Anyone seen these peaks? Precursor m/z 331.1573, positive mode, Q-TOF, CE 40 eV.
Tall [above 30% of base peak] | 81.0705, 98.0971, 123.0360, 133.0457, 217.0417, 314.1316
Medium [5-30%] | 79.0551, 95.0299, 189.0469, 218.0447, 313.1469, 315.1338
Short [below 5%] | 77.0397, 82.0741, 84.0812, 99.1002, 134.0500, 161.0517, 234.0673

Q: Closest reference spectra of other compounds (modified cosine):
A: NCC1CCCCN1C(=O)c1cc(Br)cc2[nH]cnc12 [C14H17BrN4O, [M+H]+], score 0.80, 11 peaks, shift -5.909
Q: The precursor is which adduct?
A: [M+H]+
Q: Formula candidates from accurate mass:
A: C8H21F2N8O2P (+2.1 ppm), C17H19FN4O2 (+2.5 ppm), C16H24ClFN2O2 (-3.1 ppm), C15H27N2O2PS (-9.3 ppm); 52 CHNOPSFCl formulas within 10 ppm
Q: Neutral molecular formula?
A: C17H19FN4O2
Q: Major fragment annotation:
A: 314.1316 C17H17FN3O2+; 217.0417 C11H6FN2O2+; 98.0971 C6H12N+
Q: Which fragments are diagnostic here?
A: 84.0812 = tetrahydropyridinium (piperidine type)
Q: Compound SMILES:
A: NCC1CCCCN1C(=O)c1ccc(=O)n(-c2ccc(F)cc2)n1
